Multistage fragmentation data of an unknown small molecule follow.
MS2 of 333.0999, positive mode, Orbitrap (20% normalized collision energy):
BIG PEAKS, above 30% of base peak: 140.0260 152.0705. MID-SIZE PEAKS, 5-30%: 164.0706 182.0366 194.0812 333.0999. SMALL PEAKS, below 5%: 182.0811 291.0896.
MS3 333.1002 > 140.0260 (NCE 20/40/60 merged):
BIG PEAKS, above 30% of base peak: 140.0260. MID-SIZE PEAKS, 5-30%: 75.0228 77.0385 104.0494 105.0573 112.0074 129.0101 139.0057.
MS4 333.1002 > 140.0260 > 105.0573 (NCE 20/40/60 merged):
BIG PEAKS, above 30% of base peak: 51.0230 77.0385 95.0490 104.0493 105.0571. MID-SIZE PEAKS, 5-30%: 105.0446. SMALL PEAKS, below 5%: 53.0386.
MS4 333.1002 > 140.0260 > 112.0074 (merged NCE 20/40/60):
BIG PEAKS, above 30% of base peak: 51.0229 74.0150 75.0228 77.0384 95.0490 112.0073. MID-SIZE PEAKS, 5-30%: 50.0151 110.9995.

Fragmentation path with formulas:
C17H18ClN2O3+ -(C10H11NO3)-> C7H7ClN+ -(Cl)-> C7H7N+
C17H18ClN2O3+ -(C10H11NO3)-> C7H7ClN+ -(CH2N)-> C6H5Cl+
Identify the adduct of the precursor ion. [M+H]+
Molecular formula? C17H17ClN2O3
What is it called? N-(3-Chloro-phenyl)-N-(1,3-dioxo-1,3,3a,4,7,7a-hexahydro-isoindol-2-ylmethyl)-acetamide
Structural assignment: CC(=O)N(CN1C(=O)C2CC=CCC2C1=O)c1cccc(Cl)c1
